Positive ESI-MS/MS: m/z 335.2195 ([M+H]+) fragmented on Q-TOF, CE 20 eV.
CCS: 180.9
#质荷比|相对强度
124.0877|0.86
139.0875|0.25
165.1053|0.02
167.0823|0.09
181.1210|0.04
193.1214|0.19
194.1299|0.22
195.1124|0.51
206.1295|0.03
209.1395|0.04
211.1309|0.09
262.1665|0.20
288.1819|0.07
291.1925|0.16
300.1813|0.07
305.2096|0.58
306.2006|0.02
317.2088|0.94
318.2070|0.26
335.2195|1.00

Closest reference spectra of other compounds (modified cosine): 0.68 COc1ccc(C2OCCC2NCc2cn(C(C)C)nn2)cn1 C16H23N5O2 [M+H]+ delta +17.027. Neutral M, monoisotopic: 334.2117. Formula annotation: C16H26N6O2. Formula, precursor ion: C16H27N6O2+. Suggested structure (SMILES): CCn1nc(C)c(CNC2CCOC2c2cnn(CCOC)c2)n1.
